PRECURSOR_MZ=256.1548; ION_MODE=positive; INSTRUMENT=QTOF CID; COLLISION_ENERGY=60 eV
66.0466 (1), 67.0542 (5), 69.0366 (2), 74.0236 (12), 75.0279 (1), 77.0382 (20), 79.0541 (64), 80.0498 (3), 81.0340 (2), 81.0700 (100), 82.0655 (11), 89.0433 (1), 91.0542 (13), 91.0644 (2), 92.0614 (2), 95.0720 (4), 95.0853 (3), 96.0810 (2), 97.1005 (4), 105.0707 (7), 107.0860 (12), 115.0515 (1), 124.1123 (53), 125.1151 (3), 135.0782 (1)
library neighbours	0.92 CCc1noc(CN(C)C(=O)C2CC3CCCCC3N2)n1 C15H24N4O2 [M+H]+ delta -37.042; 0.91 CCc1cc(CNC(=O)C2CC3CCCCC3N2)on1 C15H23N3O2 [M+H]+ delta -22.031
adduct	[M+H]+
formula	C13H21NO4
fragments	124.1123 C8H14N+, 91.0542 C7H7+, 81.0700 C6H9+, 79.0541 C6H7+, 77.0382 C6H5+
groups	carboxylic acid; amide; methoxy; pyrrolidine
smiles	COC(C)C(=O)N1C(C(=O)O)CC2CCCCC21
